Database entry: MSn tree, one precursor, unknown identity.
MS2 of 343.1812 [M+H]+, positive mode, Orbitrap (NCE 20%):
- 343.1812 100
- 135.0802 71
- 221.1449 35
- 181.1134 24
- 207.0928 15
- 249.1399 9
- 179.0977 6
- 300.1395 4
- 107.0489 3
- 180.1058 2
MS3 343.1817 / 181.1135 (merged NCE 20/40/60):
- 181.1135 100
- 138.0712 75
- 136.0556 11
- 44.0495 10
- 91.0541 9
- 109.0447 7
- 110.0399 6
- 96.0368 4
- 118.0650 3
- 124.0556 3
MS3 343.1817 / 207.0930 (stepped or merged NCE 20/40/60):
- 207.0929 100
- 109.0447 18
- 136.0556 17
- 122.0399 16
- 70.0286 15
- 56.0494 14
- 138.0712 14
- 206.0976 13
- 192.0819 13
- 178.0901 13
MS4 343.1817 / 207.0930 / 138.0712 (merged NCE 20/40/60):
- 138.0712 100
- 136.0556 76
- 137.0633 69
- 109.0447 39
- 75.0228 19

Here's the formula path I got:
C20H24FN2O2+, minus C10H10O2 gives C10H14FN2+
C20H24FN2O2+, minus C9H12O gives C11H12FN2O+, minus C3H3NO gives C8H9FN+
FORMULA	C20H23FN2O2
SMILES	CCC(Oc1ccccc1)C(=O)N1CCN(c2ccc(F)cc2)CC1
NAME	1-(4-fluorophenyl)-4-(2-phenoxybutanoyl)piperazine
